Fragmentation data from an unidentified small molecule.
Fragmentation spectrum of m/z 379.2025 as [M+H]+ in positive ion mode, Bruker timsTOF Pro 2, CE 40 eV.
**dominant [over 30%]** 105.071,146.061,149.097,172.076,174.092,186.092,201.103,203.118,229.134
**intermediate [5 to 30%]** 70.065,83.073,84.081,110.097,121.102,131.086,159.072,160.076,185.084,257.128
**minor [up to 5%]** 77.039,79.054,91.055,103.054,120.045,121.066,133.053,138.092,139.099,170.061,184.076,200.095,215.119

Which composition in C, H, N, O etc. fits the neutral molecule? C23H26N2O3
2D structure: Cc1cccc(OC(C)C(=O)N2CCCC(c3nc4ccccc4o3)C2)c1C
Structure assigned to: 1-[3-(1,3-benzoxazol-2-yl)piperidin-1-yl]-2-(2,3-dimethylphenoxy)propan-1-one
